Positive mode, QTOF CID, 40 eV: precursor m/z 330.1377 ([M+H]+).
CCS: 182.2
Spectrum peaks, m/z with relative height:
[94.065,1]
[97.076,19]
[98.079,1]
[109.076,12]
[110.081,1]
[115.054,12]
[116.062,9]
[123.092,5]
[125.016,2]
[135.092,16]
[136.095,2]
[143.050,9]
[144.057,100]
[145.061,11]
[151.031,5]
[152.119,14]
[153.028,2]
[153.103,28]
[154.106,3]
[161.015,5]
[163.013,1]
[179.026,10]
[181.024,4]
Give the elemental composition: C18H20ClN3O
Annotation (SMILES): Cc1cc(C)n(C2CN(C(=O)C3CC3c3ccc(Cl)cc3)C2)n1
